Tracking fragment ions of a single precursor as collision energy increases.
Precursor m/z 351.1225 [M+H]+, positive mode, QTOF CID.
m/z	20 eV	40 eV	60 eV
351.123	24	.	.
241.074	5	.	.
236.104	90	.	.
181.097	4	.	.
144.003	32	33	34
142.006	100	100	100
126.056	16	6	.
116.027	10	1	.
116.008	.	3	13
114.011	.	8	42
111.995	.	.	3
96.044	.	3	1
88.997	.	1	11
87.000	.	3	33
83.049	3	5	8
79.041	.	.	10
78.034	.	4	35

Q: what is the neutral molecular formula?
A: C16H19ClN4O3
Q: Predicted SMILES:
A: Cn1cc(Cl)cc1C(=O)NCC1CCOC1c1nc(C2CC2)no1
